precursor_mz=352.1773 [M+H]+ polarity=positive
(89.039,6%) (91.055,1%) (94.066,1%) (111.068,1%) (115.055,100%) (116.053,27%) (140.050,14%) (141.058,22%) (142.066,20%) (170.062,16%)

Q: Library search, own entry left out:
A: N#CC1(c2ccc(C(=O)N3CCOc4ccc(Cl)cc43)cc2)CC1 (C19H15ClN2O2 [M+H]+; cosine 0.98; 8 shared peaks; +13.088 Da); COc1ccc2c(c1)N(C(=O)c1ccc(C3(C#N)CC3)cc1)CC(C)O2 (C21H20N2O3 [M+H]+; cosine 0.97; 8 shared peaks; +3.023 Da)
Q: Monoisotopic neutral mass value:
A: 351.1695
Q: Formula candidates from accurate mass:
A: C12H26F4N3O2P (+0.4 ppm), C19H21N5O2 (+1.4 ppm), C19H29NOS2 (+2.8 ppm), C16H25ClF3N3 (+3.2 ppm), C11H26ClN9S (-5.7 ppm); 40 CHNOPSFCl formulas within 10 ppm
Q: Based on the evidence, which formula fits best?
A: C19H21N5O2
Q: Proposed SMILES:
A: COC1CN(C(=O)c2ccc(C3(C#N)CC3)cc2)CC1c1cn(C)nn1
Q: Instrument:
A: Bruker timsTOF Pro 2
Q: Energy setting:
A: 60 eV
Q: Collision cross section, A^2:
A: 192.0
